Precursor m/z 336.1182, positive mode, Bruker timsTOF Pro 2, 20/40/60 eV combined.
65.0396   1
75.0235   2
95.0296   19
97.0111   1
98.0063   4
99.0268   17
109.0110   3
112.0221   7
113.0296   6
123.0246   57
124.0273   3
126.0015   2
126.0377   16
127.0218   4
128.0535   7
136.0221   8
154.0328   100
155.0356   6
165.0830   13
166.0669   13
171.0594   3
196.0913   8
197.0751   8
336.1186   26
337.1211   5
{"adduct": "[M+H]+", "formula": "C16H18FN3O2S", "precursor_ion": "C16H19FN3O2S+", "fragments": "166.0669 C9H9FNO+; 165.0830 C9H10FN2+; 126.0377 C6H8NS+; 123.0246 C7H4FO+; 95.0296 C6H4F+", "smiles": "CC(C)c1ncsc1C(=O)NCCNC(=O)c1ccc(F)cc1", "name": "4-fluoro-N-(2-{[4-(propan-2-yl)-1,3-thiazol-5-yl]formamido}ethyl)benzamide"}
